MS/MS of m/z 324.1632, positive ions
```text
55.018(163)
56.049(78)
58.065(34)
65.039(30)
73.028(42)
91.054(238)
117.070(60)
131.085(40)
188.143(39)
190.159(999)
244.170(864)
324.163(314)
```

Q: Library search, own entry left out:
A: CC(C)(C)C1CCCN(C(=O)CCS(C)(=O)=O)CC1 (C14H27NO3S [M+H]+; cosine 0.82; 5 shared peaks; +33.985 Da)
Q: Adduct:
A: [M+H]+
Q: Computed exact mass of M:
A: 323.1555
Q: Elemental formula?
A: C17H25NO3S
Q: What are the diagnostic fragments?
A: 91.054 = benzyl/tropylium
Q: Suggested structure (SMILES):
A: CS(=O)(=O)CCC(=O)N1CCC(CCc2ccccc2)CC1
Q: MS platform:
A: Orbitrap ID-X, MSn scans merged into one pseudo-MS2
Q: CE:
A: NCE 20/30/40/60 merged
